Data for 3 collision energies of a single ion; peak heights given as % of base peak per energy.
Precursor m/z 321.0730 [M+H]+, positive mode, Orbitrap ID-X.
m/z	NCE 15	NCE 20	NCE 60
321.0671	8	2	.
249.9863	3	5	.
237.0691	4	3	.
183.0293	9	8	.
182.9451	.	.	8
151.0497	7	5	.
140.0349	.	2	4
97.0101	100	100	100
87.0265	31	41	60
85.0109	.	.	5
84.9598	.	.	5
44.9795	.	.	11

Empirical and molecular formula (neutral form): C15H16N2O2S2. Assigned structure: O=C(NCc1cccs1)c1cccnc1OC1CCSC1.
